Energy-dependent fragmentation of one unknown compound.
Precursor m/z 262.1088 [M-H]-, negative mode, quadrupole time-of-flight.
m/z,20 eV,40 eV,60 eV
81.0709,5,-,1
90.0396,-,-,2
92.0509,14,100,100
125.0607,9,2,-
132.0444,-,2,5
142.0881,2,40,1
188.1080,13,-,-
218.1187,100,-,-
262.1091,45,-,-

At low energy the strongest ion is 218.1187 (C13H16NO2-), but at high energy 92.0509 (C6H6N-) outgrows it.
Fragments: 218.1187 C13H16NO2-, 188.1080 C12H14NO-, 142.0881 C7H12NO2-, 92.0509 C6H6N-
Formula: C14H17NO4
Smiles: O=C(CCC1CCOC1)Nc1cccc(C(=O)O)c1
